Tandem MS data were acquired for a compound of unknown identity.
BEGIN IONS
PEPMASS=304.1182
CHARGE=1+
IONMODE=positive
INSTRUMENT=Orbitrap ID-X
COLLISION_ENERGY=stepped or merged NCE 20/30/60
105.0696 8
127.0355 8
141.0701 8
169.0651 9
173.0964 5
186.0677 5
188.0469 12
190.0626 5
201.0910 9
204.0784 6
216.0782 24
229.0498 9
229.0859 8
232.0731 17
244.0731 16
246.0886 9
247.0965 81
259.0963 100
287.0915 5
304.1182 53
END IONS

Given [M+H]+, one obtains M = 304.1182 - 1.0073 = 303.1109 Da.
Note: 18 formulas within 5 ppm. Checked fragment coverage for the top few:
C16H17NO5 +0.8 ppm, 98%
C14H19F2NO2S +1.5 ppm, 91%
C11H18ClN5O3 +3.7 ppm, 91%
C10H18N5O4P +4.2 ppm, 98%
Coverage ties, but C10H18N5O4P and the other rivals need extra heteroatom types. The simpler C16H17NO5 is right (+0.8 ppm; RDBE 9).
Top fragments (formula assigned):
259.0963 C15H15O4+, loss of formamide (or NH3 + CO) (CH3NO)
247.0965 C14H15O4+, loss of C2H3NO
244.0731 C14H12O4+, loss of C2H6NO
232.0731 C13H12O4+, loss of C3H6NO
229.0498 C13H9O4+, loss of C3H9NO
216.0782 C13H12O3+, loss of C3H6NO2
188.0469 C11H8O3+, loss of C5H10NO2
Formula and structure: C16H17NO5; COc1ccc2c3c(c(=O)oc2c1OCC(N)=O)CCCC3
